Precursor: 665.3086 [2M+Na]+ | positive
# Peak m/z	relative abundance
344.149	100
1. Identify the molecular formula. C18H19N5O
2. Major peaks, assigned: 344.149 C18H19N5NaO+
3. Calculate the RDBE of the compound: 12
4. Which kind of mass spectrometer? Bruker timsTOF Pro 2
5. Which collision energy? stepped 20/40/60 eV
6. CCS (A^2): 256.3
